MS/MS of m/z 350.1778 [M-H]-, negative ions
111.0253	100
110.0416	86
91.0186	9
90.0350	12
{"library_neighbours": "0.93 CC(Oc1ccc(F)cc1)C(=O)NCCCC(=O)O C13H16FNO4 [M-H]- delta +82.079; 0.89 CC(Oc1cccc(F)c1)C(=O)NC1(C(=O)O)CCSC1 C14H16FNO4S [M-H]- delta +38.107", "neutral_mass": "351.1846", "candidate_formulas": "C19H26FNO4 (+1.4 ppm), C13H27FN5O3P (+4.3 ppm), C22H25NO3 (+4.6 ppm), C17H23F2N5O (-5.7 ppm), C12H23F2N7O3 (+5.8 ppm); 34 CHNOPSFCl formulas within 10 ppm", "formula": "C19H26FNO4", "fragments": "111.0253 C6H4FO-; 91.0186 C6H3O-; 90.0350 C6H4N-", "smiles": "CC(Oc1cccc(F)c1)C(=O)NCC1CCC2(CCOCC2)C1O", "instrument": "Bruker timsTOF Pro 2", "collision_energy": "60 eV", "ccs": "182.1"}
